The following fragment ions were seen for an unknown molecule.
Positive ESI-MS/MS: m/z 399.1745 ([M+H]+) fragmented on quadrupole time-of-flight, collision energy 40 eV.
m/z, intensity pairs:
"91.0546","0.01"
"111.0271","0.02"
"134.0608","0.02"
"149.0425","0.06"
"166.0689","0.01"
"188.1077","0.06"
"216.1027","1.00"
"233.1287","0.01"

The [M+H]+ assignment implies a neutral mass of 399.1745 - 1.0073 = 398.1672 Da.
formula_candidates=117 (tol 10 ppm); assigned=C22H26N2O3S; error=+2.0 ppm; rdbe=11
Annotated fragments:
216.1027 C13H14NO2+, loss of C9H13NOS
188.1077 C12H14NO+, loss of C10H13NO2S
149.0425 C9H9S+, loss of C13H18N2O3
Proposed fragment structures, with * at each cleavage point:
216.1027 *C(=O)c1ccc(CN2CCCCC2=O)cc1
188.1077 *c1ccc(CN2CCCCC2=O)cc1
Verdict: CC1(CNC(=O)c2ccc(CN3CCCCC3=O)cc2)OCCc2sccc21 (formula C22H26N2O3S).
